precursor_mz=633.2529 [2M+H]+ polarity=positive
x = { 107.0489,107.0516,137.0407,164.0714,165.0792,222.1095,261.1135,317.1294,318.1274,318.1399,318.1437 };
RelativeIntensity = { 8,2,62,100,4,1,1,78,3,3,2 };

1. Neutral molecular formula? C17H17FN2O3
2. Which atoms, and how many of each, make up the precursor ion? C34H35F2N4O6+
3. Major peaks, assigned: 317.1294 C17H18FN2O3+, 107.0489 C7H7O+
4. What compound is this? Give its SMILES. Cc1cc(C(=O)NCc2cccc(OCC(N)=O)c2)ccc1F
5. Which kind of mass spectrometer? Bruker timsTOF Pro 2
6. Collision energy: stepped 20/40/60 eV
7. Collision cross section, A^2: 239.0
